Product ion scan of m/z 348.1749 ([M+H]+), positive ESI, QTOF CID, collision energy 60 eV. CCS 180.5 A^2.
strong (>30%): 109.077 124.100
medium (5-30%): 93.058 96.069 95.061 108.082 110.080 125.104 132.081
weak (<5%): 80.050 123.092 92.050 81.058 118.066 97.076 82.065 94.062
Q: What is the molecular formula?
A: C18H25N3O2S
Q: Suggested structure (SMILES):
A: CCn1nc(C)c(S(=O)(=O)N(c2ccccc2)C2CCCC2)c1C
